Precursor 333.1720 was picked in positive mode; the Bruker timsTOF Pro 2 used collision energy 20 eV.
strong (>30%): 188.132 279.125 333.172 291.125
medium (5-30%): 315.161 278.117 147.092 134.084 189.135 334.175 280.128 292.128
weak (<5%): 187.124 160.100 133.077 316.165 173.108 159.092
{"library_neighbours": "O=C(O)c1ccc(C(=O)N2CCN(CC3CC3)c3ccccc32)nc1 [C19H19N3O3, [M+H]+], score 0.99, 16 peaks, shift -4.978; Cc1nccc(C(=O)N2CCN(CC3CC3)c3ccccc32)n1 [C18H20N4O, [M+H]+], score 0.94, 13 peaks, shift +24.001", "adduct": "[M+H]+", "candidate_formulas": "C9H23ClF2N8O (-1.3 ppm), C20H20N4O (+3.0 ppm), C12H21F5N4O (+3.5 ppm); 40 CHNOPSFCl formulas within 10 ppm", "formula": "C20H20N4O", "precursor_ion": "C20H21N4O+", "fragments": "315.161 C20H19N4+, 291.125 C17H15N4O+, 279.125 C16H15N4O+, 278.117 C16H14N4O+, 188.132 C12H16N2+, 187.124 C12H15N2+, 147.092 C9H11N2+, 134.084 C8H10N2+", "neutral_losses": "H2O (water) to 315.161", "smiles": "Cc1nc(C(=O)N2CCN(CC3CC3)c3ccccc32)ccc1C#N"}
